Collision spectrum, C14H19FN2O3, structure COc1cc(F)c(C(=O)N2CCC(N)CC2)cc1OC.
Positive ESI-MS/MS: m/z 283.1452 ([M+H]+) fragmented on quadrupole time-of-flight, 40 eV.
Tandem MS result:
77.039;8[C6H5+] 92.027;8 95.026;5
95.029;6[C6H4F+] 97.045;5[C6H6F+] 139.020;9[C7H4FO2+]
140.025;10 140.028;17[C7H5FO2+] 155.050;18[C8H8FO2+]
183.045;100[C9H8FO3+] 183.049;13[C12H6FN+]
Ion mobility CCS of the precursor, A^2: 163.6
